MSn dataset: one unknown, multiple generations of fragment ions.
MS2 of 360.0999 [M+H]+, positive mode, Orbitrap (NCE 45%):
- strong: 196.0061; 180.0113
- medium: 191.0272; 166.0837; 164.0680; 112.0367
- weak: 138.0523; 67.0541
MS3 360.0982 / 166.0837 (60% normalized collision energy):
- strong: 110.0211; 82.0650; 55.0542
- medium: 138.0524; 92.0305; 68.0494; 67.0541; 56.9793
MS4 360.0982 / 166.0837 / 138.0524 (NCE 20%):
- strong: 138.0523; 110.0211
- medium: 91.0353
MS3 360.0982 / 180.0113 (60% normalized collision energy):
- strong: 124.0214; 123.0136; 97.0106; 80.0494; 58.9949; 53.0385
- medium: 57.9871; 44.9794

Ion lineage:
C15H17F3N3O2S+, minus C8H6N2O2S gives C7H11F3N+, minus C2H4 gives C5H7F3N+
C15H17F3N3O2S+, minus C7H11F3N2 gives C8H6NO2S+
1. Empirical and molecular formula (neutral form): C15H16F3N3O2S
2. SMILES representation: O=C(NCC1CCN(CC(F)(F)F)C1)c1csc(-c2ccoc2)n1
